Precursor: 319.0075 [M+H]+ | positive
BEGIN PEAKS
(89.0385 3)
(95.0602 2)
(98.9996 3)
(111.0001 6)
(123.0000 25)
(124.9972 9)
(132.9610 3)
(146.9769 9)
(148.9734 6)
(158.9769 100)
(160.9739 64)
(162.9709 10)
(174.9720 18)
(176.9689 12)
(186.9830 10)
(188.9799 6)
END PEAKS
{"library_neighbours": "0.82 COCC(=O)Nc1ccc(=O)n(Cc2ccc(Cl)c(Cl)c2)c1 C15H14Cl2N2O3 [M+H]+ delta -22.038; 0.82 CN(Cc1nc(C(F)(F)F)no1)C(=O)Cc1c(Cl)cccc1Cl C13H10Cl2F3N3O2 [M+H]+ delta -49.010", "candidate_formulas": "C9H15ClO6S2 (+1.1 ppm), C12H12Cl2N2O2S (+1.8 ppm), C9H10Cl2F2N2O4 (+5.2 ppm), C11H8F6S2 (+9.6 ppm); 94 CHNOPSFCl formulas within 10 ppm", "formula": "C12H12Cl2N2O2S", "fragments": "158.9769 C7H5Cl2+; 146.9769 C6H5Cl2+; 123.0000 C7H4Cl+", "smiles": "Cc1cc(C)n(S(=O)(=O)c2cc(C)c(Cl)cc2Cl)n1", "instrument": "Bruker timsTOF Pro 2", "collision_energy": "40 eV", "ccs": "161.8"}
